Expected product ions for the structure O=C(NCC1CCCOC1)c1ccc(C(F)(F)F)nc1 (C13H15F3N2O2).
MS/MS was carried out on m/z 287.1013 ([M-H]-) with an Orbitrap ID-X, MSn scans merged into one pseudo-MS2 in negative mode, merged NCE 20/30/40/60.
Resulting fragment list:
68.996 : 31 (CF3-); 76.019 : 3 (C5H2N-); 92.996 : 9; 146.022 : 100 (C6H3F3N-); 190.012 : 4; 287.101 : 25 (C13H14F3N2O2-)
